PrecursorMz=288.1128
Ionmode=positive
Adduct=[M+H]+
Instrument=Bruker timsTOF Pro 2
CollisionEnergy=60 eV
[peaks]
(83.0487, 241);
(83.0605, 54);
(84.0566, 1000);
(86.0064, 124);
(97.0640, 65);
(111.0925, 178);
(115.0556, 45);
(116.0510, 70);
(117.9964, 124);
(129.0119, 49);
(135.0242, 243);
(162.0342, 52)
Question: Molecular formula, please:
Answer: C10H17N5O3S
Question: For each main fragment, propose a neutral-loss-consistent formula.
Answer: 135.0242 C3H7N2O2S+; 129.0119 C4H5N2OS+; 117.9964 C3H4NO2S+; 111.0925 C6H11N2+; 97.0640 C6H9O+; 84.0566 C3H6N3+; 83.0605 C4H7N2+; 83.0487 C5H7O+
Question: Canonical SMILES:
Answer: n1(C)nncc1S(=O)(=O)NC1CCN(C(C)C)C1=O
